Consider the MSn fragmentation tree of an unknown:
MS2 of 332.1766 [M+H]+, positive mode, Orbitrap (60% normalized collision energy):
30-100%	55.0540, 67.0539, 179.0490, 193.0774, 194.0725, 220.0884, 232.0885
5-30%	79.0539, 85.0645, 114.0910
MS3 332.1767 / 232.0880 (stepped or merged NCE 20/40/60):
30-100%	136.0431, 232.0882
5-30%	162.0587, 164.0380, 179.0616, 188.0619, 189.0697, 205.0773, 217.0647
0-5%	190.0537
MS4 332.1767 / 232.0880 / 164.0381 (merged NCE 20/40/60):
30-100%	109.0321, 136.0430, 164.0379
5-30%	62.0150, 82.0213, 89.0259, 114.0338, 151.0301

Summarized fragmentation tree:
C18H23FN3O2+, minus C6H12O gives C12H11FN3O+, minus C4H6N gives C8H5FN2O+
- Elemental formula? C18H22FN3O2
- Candidate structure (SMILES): COc1ccc2c(NC3CCOC4(CCCC4)C3)ncnc2c1F
- Name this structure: 8-fluoro-7-methoxy-N-{6-oxaspiro[4.5]decan-9-yl}quinazolin-4-amine
